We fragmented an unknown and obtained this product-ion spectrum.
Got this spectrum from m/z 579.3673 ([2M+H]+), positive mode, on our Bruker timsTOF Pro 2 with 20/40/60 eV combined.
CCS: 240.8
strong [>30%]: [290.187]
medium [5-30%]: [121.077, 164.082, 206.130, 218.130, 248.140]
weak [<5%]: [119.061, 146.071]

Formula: C16H23N3O2
Smiles: CC(C)N(C(=O)c1ccnc(C2CC2)n1)C1CCOCC1
